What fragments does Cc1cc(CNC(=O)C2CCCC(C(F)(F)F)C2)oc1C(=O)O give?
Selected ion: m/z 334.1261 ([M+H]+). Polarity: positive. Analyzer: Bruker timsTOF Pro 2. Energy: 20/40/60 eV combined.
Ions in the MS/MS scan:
peakList = [(139.0396,100),(316.1164,72,"C15H17F3NO3+"),(131.0672,42,"C7H9F2+"),(111.0608,29,"C7H8F+"),(111.0446,25,"C6H7O2+"),(141.0347,23),(109.0454,16),(93.0343,16),(151.0730,12,"C7H10F3+"),(83.0497,11,"C5H7O+"),(110.0607,8),(85.0451,7,"C5H6F+"),(179.0687,6,"C8H10F3O+"),(65.0384,5,"C5H5+"),(91.0543,5,"C7H7+"),(334.1259,5,"C15H19F3NO4+"),(113.0396,5),(82.0657,3,"C5H8N+"),(103.0356,3,"C5H5F2+"),(67.0552,3,"C5H7+")]
